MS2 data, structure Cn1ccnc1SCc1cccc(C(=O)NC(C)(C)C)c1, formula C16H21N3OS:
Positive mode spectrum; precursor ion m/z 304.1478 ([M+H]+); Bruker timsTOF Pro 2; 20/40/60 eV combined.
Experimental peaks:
| m/z | rel. int. | ion |
|---|---|---|
| 77.0396 | 10 | C6H5+ |
| 79.0551 | 10 | C6H7+ |
| 89.0394 | 4 | C7H5+ |
| 90.0471 | 9 | C7H6+ |
| 92.0519 | 2 |  |
| 106.0660 | 26 | C7H8N+ |
| 109.0403 | 2 |  |
| 114.0253 | 7 | C4H6N2S+ |
| 116.0503 | 4 | C8H6N+ |
| 118.0421 | 12 |  |
| 121.0112 | 5 | C7H5S+ |
| 134.0611 | 86 | C8H8NO+ |
| 149.0066 | 8 | C8H5OS+ |
| 162.0377 | 3 |  |
| 190.1235 | 43 | C12H16NO+ |
| 203.0646 | 6 | C11H11N2S+ |
| 230.0755 | 6 | C12H12N3S+ |
| 231.0597 | 53 | C12H11N2OS+ |
| 248.0857 | 74 | C12H14N3OS+ |
| 304.1483 | 100 | C16H22N3OS+ |
Collision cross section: 171.2
